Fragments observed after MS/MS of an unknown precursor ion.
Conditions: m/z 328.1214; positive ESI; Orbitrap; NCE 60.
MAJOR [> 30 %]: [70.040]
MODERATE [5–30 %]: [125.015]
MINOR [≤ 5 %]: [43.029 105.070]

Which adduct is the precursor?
[M+H]+
Neutral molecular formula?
C18H18ClN3O
Name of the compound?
Brassinazole
Give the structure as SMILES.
CC(O)(c1ccccc1)C(Cc1ccc(Cl)cc1)n1cncn1
